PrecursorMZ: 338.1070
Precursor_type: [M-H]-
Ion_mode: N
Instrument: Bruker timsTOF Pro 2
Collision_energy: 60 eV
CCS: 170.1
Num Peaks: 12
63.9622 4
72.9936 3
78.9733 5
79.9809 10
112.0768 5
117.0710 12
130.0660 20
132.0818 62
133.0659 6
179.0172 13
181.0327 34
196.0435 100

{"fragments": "196.0435 C9H10NO2S-; 181.0327 C9H9O2S-; 179.0172 C9H7O2S-", "formula": "C16H21NO5S", "rdbe": "7", "groups": "carboxylic acid; alcohol; sulfonamide; benzene ring; piperidine", "smiles": "O=C(O)C(O)C1CCN(S(=O)(=O)c2ccc3c(c2)CCC3)CC1", "name": "2-[1-(2,3-dihydro-1H-indene-5-sulfonyl)piperidin-4-yl]-2-hydroxyacetic acid"}
